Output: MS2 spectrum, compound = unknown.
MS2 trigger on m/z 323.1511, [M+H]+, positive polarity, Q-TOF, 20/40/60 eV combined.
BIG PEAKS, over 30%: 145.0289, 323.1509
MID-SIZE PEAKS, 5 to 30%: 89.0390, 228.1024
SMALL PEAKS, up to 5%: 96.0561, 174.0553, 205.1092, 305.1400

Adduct [M+H]+ -> M = 323.1511 - 1.0073 = 322.1438 Da
Taking C18H18N4O2 from the 39 candidates at 10 ppm (+2.6 ppm error, RDBE 12).
Product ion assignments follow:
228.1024 C14H14NO2+, loss of C4H5N3
205.1092 C10H13N4O+, loss of C8H6O
145.0289 C9H5O2+, loss of C9H14N4
96.0561 C4H6N3+, loss of C14H13NO2
89.0390 C7H5+, loss of C11H14N4O2
Answer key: N-[1-(1-benzofuran-2-carbonyl)piperidin-4-yl]pyridazin-3-amine (C18H18N4O2); SMILES c1cnnc(NC2CCN(C(=O)c3cc4ccccc4o3)CC2)c1
Similar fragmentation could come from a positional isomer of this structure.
